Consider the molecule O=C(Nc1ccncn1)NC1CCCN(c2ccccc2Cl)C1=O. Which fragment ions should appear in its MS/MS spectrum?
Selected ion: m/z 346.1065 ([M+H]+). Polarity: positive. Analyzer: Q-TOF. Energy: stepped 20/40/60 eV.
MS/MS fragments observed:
{"mz": [96.0559, 122.0382, 180.0583, 208.0703, 225.0793],
 "int": [13, 11, 21, 16, 100]}
